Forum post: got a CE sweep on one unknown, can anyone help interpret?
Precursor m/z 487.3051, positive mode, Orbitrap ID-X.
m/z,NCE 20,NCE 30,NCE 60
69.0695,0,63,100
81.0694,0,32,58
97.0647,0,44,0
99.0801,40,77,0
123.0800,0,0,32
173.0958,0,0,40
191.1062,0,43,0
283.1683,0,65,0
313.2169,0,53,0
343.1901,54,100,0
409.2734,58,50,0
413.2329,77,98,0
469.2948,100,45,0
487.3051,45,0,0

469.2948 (C29H41O5+) rules the low-energy spectrum, and 69.0695 (C5H9+) rules the high-energy one.
1. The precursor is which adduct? [M+H-2H2O]+
2. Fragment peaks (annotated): 469.2948 C29H41O5+; 413.2329 C25H33O5+; 409.2734 C27H37O3+; 343.1901 C21H27O4+; 313.2169 C21H29O2+; 283.1683 C19H23O2+; 191.1062 C12H15O2+; 173.0958 C12H13O+
3. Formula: C29H46O8
4. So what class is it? Lipids and lipid-like molecules > Steroids and steroid derivatives
5. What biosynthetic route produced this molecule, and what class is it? Terpenoids / Steroids
6. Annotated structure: CC(=O)OC1CC2(C)C(CC1O)C(=O)C=C1C2CCC2(C)C(C(C)(O)C(O)CCC(C)(C)O)CCC12O
7. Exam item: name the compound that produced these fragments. 2-O-Acetyl-20-hydroxyecdysone
8. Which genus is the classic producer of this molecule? Rhaponticum
